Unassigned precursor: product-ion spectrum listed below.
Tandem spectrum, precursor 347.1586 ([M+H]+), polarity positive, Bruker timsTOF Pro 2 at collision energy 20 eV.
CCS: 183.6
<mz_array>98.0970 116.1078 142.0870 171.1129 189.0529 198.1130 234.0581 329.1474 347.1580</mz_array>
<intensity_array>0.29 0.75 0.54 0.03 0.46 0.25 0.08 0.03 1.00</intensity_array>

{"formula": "C16H21F3N2O3", "smiles": "CC(O)C1CCN(C(=O)NCc2ccc(OCC(F)(F)F)cc2)C1"}
